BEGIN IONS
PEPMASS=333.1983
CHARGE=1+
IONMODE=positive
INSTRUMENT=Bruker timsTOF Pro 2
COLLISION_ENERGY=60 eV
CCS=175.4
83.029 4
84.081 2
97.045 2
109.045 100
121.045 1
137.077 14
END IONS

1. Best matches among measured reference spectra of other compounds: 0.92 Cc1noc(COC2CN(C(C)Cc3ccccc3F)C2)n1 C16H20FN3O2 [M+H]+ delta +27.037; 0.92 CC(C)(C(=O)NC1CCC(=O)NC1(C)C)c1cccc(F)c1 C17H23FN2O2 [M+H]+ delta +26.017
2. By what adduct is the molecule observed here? [M+H]+
3. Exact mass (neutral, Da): 332.1900
4. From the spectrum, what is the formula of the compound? C19H25FN2O2
5. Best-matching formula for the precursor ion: C19H26FN2O2+
6. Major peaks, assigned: 137.077 C9H10F+; 109.045 C7H6F+
7. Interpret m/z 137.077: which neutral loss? C10H16N2O2
8. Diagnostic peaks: 109.045 = fluorobenzyl, 84.081 = tetrahydropyridinium (piperidine type)
9. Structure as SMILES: CC(C)(C(=O)N1CCC(NC(=O)C2CC2)CC1)c1cccc(F)c1
